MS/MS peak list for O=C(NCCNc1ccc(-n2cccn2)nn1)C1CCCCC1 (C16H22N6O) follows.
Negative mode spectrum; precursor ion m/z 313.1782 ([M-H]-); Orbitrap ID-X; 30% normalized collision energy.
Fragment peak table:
67.0294 3 C3H3N2-
126.0913 23 C7H12NO-
160.0615 100 C7H6N5-
186.0770 5 C9H8N5-
203.1034 39 C9H11N6-
313.1756 24 C16H21N6O-
